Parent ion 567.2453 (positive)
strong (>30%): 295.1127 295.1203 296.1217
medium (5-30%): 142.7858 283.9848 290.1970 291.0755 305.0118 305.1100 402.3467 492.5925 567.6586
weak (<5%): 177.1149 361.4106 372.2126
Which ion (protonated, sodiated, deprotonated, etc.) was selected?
[2M+Na]+
Formula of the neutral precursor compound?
C14H16N4O2
Q: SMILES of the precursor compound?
Cc1ccc2c(n1)OCCN2C(=O)c1cnn(C)c1C
Instrument:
Bruker timsTOF Pro 2
CE:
40 eV
Collision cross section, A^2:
249.6
